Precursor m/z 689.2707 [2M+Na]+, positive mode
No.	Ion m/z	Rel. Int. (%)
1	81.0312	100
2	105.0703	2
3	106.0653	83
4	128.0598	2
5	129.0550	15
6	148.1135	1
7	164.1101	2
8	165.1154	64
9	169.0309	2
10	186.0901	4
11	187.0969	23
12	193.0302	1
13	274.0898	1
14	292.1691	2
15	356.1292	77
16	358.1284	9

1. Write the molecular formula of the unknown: C18H23NO3S
2. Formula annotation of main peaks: 356.1292 C18H23NNaO3S+; 186.0901 C10H13NNaO+; 165.1154 C10H15NO+; 106.0653 C7H8N+; 81.0312 C3H6NaO+
3. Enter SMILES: CCC(O)CN(c1ccccc1)S(=O)(=O)c1cc(C)ccc1C
4. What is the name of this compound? N-(2-hydroxybutyl)-2,5-dimethyl-N-phenylbenzene-1-sulfonamide
5. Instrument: Bruker timsTOF Pro 2
6. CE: 60 eV
7. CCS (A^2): 262.4
